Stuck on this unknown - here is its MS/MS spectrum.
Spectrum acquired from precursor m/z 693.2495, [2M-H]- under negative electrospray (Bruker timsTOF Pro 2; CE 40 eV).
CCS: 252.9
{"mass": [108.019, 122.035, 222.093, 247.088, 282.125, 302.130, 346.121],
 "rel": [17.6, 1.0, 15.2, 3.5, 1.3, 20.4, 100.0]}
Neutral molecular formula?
C17H18FN3O4
Write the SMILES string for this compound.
O=C(O)Cn1ccc(NC(=O)C2(c3ccc(F)cc3)CCOCC2)n1
